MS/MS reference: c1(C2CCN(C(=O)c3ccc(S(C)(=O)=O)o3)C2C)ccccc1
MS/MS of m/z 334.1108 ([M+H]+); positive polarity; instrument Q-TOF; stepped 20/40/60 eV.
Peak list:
MAJOR: 145.102 [C11H13+] 172.991 [C6H5O4S+] 334.111 [C17H20NO4S+] | MODERATE: 82.005 91.055 [C7H7+] 105.071 [C8H9+] 111.008 115.055 [C9H7+] 117.071 [C9H9+] 129.070 [C10H9+] 130.078 [C10H10+] 202.018 [C7H8NO4S+]
